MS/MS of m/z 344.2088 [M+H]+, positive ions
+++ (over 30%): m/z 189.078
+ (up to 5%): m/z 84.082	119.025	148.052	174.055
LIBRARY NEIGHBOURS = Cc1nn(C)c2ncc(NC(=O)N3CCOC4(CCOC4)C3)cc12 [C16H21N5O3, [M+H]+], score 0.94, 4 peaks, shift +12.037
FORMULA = C18H25N5O2
PRECURSOR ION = C18H26N5O2+
SMILES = Cc1nn(C)c2ncc(NC(=O)N3CCC(OC4CCC4)CC3)cc12
INSTRUMENT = Bruker timsTOF Pro 2
COLLISION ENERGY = 40 eV
CCS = 196.6
